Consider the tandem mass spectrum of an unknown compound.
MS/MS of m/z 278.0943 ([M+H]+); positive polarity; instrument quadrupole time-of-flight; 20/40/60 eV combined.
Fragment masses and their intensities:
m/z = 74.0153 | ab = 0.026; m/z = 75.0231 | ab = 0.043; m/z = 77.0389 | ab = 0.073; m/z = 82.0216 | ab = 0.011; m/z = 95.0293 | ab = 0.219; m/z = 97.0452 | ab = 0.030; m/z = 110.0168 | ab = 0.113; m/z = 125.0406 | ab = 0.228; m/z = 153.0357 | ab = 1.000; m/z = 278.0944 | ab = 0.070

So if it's [M+H]+, the molecule itself is 278.0943 - 1.0073 = 277.0870 Da.
Accurate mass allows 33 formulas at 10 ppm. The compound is C13H12FN3O3 (+2.7 ppm, 9 rings plus double bonds).
Consistent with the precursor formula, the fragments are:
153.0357 C8H6FO2+, loss of C5H7N3O
125.0406 C7H6FO+, loss of C6H7N3O2
95.0293 C6H4F+, loss of C7H9N3O3
77.0389 C6H5+, loss of C7H8FN3O3; phenyl
75.0231 C6H3+, loss of C7H10FN3O3
Product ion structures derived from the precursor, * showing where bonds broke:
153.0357 *C(=O)c1ccc(F)c(OC)c1
125.0406 *c1ccc(F)c(OC)c1
95.0293 *c1ccc(F)c(*)c1
With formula C13H12FN3O3, the structure that explains the spectrum is c1(OC)cc(C(=O)Nc2cc(C)[nH]c(=O)n2)ccc1F.
